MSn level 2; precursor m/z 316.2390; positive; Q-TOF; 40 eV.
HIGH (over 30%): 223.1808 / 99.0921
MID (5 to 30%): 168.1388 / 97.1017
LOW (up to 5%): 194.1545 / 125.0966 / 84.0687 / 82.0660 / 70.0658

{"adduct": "[M+H]+", "formula": "C19H29N3O", "precursor_ion": "C19H30N3O+", "smiles": "O=C(CC1CCCCC1)N1CCN(CCc2ccncc2)CC1"}
